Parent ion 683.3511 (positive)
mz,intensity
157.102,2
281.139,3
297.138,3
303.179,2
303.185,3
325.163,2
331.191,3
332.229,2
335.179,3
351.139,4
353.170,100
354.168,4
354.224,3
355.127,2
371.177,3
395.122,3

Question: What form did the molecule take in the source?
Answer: [2M+Na]+
Question: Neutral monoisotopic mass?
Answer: 330.1804
Question: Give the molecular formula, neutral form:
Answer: C16H22N6O2
Question: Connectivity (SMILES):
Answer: CCc1nnc(C23CCCC2CN(C(=O)c2cnnn2CC)C3)o1
Question: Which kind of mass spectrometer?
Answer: Bruker timsTOF Pro 2
Question: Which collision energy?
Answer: 40 eV
Question: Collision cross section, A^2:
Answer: 270.1
